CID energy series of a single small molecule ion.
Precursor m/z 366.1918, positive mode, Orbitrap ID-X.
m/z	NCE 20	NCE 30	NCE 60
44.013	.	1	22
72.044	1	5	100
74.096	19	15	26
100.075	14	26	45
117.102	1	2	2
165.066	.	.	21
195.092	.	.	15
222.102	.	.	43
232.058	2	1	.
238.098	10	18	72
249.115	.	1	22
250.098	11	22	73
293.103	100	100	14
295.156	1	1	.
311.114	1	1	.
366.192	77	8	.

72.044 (C3H6NO+) becomes the base peak at high energy, while 293.103 (C16H13N4O2+) holds that role at low energy.
ADDUCT	[M+H]+
FRAGMENTS	293.103 C16H13N4O2+; 250.098 C15H12N3O+; 249.115 C15H13N4+; 238.098 C14H12N3O+; 222.102 C14H12N3+; 100.075 C5H10NO+; 74.096 C4H12N+; 72.044 C3H6NO+
FORMULA	C20H23N5O2
NAME	N,N-diethyl-9-oxo-2-phenyl-1,5,6,9-tetrahydropyrazolo[1,5-a]pyrido[4,3-d]pyrimidine-7(8H)-carboxamide
SMILES	C1c2c(nc3cc(-c4ccccc4)[nH]n3c2=O)CCN1C(=O)N(CC)CC
